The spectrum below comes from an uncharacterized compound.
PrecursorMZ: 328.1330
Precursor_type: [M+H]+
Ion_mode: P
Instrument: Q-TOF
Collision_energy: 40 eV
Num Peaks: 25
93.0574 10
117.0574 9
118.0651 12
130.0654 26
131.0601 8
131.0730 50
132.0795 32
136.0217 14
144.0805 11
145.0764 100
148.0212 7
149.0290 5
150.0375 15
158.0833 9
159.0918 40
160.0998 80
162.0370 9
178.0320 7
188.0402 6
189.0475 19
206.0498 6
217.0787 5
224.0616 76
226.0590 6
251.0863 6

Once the [M+H]+ adduct is accounted for, M = 328.1330 - 1.0073 = 327.1257 Da.
Formula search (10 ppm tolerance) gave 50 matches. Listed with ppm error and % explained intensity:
C12H15F2N7O2 +0.6 ppm, 87%
C14H21N3O4S +1.4 ppm, 93%
C15H14FN7O +4.1 ppm, 82%
C12H18FN7OS -6.2 ppm, 92%
Fragments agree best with C14H21N3O4S, which has 6 rings plus double bonds and a +1.4 ppm error.
Fragment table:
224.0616 C10H12N2O2S+, loss of C4H10NO2
160.0998 C10H12N2+, loss of C4H10NO4S
159.0918 C10H11N2+, loss of C4H11NO4S
150.0375 C8H8NS+, loss of C6H14N2O4
136.0217 C7H6NS+, loss of C7H16N2O4
132.0795 C9H10N+, loss of C5H12N2O4S
131.0730 C9H9N+, loss of C5H13N2O4S
130.0654 C9H8N+, loss of C5H14N2O4S
118.0651 C8H8N+, loss of C6H14N2O4S
Rough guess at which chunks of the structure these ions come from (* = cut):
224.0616 *N1CCN(c2ccccc2S(*)(=O)=O)CC1
160.0998 *c1ccccc1N1CCN(*)CC1
159.0918 *c1ccccc1N1CCN(*)CC1
Match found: C14H21N3O4S / c1(N2CCN(C(C)C(=O)O)CC2)ccccc1S(=O)(=O)NC
